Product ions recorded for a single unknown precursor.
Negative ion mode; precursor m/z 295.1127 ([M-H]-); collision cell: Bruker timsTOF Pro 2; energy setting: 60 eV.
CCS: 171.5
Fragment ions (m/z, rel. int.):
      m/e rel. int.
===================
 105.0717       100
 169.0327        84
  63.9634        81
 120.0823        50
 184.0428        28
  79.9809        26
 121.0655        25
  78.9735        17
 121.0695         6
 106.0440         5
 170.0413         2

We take [M-H]-, so the intact neutral weighs 295.1127 + 1.0073 = 296.1200 Da.
My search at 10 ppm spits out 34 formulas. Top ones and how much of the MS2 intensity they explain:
C14H20N2O3S +1.7 ppm, 100%
C11H21FN2O4S -2.1 ppm, 100%
C8H21N6O2PS +5.2 ppm, 100%
Equal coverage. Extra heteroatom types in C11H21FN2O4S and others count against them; C14H20N2O3S stands (+1.7 ppm, RDBE 6).
Major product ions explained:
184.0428 C8H10NO2S-, loss of C6H9NO
169.0327 C8H9O2S-, loss of C6H10N2O
105.0717 C8H9-, loss of C6H10N2O3S
79.9809 H2NO2S-, loss of C14H17NO
78.9735 HNO2S-, loss of C14H18NO
63.9634 O2S-, loss of C14H19N2O
So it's c1cc(S(=O)(=O)NC2CCCC2C(N)=O)ccc1CC, which fits C14H20N2O3S.
WARNING: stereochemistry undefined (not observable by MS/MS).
